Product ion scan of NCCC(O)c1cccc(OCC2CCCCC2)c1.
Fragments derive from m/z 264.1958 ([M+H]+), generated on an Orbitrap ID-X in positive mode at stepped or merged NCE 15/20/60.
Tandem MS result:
{55.0540, 9} C4H7+
{91.0538, 3} C7H7+
{93.0695, 6} C7H9+
{103.0538, 4} C8H7+
{121.0645, 26} C8H9O+
{217.1589, 100} C15H21O+
{246.1854, 3} C16H24NO+
